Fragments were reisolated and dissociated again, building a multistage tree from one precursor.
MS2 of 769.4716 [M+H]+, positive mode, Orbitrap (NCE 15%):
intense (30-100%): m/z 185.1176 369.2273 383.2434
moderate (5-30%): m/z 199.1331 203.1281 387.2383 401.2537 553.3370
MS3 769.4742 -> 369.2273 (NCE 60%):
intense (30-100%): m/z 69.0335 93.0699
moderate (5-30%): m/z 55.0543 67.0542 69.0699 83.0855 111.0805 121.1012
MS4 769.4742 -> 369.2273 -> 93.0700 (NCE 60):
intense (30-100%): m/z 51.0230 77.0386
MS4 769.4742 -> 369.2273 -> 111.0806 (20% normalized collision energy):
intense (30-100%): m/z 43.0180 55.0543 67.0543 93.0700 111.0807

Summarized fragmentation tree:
C41H69O13+ -(C21H36O7)-> C20H33O6+ -(C13H24O6)-> C7H9+
C41H69O13+ -(C21H36O7)-> C20H33O6+ -(C13H22O5)-> C7H11O+
1. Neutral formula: C41H68O13
2. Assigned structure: CCC(O)CC1CCC(C(C)C(=O)OC(C)CC2CCC(C(C)C(=O)OC(C)CC3CCC(C(C)C(=O)OC(C)CC4CCC(C(C)C(=O)O)O4)O3)O2)O1
